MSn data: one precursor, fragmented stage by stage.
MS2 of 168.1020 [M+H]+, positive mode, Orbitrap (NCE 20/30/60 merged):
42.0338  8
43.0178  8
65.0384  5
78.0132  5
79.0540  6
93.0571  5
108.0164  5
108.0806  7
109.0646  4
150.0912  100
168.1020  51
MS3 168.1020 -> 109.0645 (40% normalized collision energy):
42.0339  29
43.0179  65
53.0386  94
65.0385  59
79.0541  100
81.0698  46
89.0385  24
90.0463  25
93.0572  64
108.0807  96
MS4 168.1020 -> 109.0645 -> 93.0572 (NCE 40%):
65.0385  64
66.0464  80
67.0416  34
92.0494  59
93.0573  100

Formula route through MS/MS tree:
C9H14NO2+ -(C2H5NO)-> C7H9O+
{"formula": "C9H13NO2", "smiles": "CC(=O)C1=C(C)NC(C)CC1=O", "name": "(2R)-5-acetyl-2,6-dimethyl-2,3-dihydro-1H-pyridin-4-one"}
